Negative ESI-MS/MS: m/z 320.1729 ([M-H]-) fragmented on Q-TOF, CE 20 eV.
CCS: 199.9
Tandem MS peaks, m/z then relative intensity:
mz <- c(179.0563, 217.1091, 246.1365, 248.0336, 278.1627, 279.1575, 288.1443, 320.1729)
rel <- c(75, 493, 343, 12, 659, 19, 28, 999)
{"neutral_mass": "321.1801", "precursor_ion": "C15H22N5O3-", "formula": "C15H23N5O3", "rdbe": "7", "groups": "amide, methoxy, piperidine, pyrimidine", "smiles": "COc1ncnc(N(C)C)c1NC(=O)C1CCCN(C(C)=O)C1"}
